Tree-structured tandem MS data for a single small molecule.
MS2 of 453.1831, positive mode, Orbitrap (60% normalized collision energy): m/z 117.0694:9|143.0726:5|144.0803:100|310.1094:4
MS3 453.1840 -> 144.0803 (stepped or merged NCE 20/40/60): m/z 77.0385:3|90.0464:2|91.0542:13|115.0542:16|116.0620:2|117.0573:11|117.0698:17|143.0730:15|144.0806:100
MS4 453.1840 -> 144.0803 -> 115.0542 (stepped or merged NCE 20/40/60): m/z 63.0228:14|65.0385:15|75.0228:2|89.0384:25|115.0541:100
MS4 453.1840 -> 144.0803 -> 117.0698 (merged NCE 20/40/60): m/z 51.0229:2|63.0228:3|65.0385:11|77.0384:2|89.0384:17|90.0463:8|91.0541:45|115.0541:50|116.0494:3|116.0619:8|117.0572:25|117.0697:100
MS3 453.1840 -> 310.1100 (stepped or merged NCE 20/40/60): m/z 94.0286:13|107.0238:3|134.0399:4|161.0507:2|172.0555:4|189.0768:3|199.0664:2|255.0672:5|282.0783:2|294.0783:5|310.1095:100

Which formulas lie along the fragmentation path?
C26H22FN6O+ -(C16H12FN5O)-> C10H10N+ -(CH3N)-> C9H7+
C26H22FN6O+ -(C16H12FN5O)-> C10H10N+ -(CHN)-> C9H9+
C26H22FN6O+ -(C10H9N)-> C16H13FN5O+
{"adduct": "[M+H]+", "formula": "C26H21FN6O", "smiles": "c1(CCn2ccc3c(nnc4c(-c5ccc(F)cc5)c(CC)nn43)c2=O)c[nH]c2ccccc12"}
